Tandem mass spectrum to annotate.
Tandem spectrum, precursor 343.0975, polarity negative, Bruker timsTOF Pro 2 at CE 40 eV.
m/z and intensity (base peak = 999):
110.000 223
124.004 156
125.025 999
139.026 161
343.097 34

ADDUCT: [M-H]-
FORMULA: C14H20N2O6S
SMILES: COC(=O)c1ccc(S(=O)(=O)NC(C)C(=O)N2CCCCC2)o1
